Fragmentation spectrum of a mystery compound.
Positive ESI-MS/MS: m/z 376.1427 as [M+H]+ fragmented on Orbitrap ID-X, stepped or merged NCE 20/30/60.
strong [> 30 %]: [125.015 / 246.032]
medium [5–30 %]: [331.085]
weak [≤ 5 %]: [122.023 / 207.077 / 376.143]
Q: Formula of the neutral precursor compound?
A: C19H22ClN3O3
Q: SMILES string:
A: CCN(CC(=O)N(C)C)C(=O)c1ccc(=O)n(Cc2ccccc2Cl)c1
